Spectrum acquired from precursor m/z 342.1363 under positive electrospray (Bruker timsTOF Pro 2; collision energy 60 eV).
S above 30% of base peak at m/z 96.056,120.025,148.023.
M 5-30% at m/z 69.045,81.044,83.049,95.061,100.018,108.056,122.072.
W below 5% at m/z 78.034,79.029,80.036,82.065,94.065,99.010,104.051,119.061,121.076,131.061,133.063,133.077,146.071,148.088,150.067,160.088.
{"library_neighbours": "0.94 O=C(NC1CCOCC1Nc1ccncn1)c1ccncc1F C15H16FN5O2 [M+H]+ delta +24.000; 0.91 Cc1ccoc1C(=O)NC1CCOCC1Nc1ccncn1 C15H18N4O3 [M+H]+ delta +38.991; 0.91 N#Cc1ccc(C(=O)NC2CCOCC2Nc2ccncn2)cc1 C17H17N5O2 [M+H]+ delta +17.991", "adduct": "[M+H]+", "neutral_mass": "341.1288", "formula": "C17H16FN5O2", "rdbe": "12", "smiles": "N#Cc1cc(C(=O)NC2CCOCC2Nc2ccncn2)ccc1F", "name": "3-cyano-4-fluoro-N-[(3S,4S)-3-[(pyrimidin-4-yl)amino]oxan-4-yl]benzamide"}
